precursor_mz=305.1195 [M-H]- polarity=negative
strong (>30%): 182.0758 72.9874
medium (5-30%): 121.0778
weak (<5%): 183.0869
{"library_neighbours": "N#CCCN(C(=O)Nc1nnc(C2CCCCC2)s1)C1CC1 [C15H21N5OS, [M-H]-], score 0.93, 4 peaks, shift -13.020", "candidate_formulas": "C13H24ClN2O2P (+1.3 ppm), C13H18N6OS (+1.6 ppm), C10H16F2N6O3 (+5.2 ppm), C7H18ClF3N8 (-8.9 ppm), C10H22N6OS2 (-9.4 ppm); 39 CHNOPSFCl formulas within 10 ppm", "formula": "C13H18N6OS", "fragments": "182.0758 C8H12N3S-", "smiles": "n1nc(CC2CCCC2)sc1NC(=O)Nc1cnn(C)c1", "name": "1-[5-(cyclopentylmethyl)-1,3,4-thiadiazol-2-yl]-3-(1-methyl-1H-pyrazol-4-yl)urea", "instrument": "Bruker timsTOF Pro 2", "collision_energy": "40 eV", "ccs": "182.4"}
